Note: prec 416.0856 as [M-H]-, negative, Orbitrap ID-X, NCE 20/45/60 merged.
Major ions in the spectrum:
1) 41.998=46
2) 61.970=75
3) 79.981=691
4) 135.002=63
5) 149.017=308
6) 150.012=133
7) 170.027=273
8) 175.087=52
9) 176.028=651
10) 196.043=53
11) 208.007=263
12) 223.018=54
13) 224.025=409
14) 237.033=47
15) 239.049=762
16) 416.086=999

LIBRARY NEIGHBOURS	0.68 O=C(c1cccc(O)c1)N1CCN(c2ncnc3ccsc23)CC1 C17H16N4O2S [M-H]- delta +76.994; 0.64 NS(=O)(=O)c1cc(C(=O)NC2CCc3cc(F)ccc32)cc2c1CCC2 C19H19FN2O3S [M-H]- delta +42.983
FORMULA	C18H19N5O3S2
PRECURSOR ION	C18H18N5O3S2-
FRAGMENTS	239.049 C10H11N2O3S-; 149.017 C7H5N2S-; 79.981 H2NO2S-
GROUPS	amide, sulfonamide, benzene ring, piperazine, thiophene, pyrimidine
SMILES	Cc1ccc(S(N)(=O)=O)cc1C(=O)N1CCN(c2ncnc3sccc23)CC1
